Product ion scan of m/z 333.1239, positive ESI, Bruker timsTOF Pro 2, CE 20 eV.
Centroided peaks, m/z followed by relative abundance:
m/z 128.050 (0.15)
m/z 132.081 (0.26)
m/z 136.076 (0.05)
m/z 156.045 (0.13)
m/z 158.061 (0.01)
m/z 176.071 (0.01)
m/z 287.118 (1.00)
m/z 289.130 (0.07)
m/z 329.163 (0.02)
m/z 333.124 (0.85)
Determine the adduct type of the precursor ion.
[M+H]+
State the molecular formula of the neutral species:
C20H16N2O3
Predicted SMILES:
c1ccc2nc(C(=O)N3CCc4ccccc4C3C(=O)O)ccc2c1
